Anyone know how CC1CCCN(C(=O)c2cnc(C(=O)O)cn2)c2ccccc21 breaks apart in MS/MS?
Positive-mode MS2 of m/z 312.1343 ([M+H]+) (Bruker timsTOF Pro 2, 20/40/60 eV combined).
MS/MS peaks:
strong (>30%): 312.1346 [C17H18N3O3+] 268.1446 [C16H18N3O+] 146.0968 [C10H12N+]
medium (5-30%): 132.0810 [C9H10N+] 161.1201 [C11H15N+] 123.0194 [C5H3N2O2+] 118.0655 [C8H8N+] 195.0560 [C12H7N2O+] 131.0724 79.0296 [C4H3N2+] 213.1011 95.0245 [C4H3N2O+] 130.0654 [C9H8N+] 140.0499 [C10H6N+] 160.1126 [C11H14N+] 188.1071 [C12H14NO+]
